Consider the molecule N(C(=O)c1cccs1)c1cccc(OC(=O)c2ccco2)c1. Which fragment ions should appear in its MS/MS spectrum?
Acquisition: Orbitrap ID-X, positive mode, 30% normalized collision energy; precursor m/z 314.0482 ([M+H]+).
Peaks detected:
strong (>30%): 95.0127
medium (5-30%): 85.0106 110.9899 230.0449 314.0484
